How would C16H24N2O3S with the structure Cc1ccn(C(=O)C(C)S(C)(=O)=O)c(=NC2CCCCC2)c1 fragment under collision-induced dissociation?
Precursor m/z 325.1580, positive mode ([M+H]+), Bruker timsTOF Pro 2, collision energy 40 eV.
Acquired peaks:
Intense, above 30% of base peak: 108.069 [C6H8N2+] / 164.095 [C9H12N2O+]. Moderate, 5-30%: 135.056 [C7H7N2O+] / 135.092 [C8H11N2+] / 149.072 [C8H9N2O+] / 163.087 [C9H11N2O+] / 243.080 [C10H15N2O3S+]. Faint, below 5%: 80.050 / 81.058 / 92.050 [C6H6N+] / 121.088 / 146.084 [C9H10N2+] / 189.139 [C12H17N2+] / 191.154 [C12H19N2+].
Ion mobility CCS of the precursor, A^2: 176.2
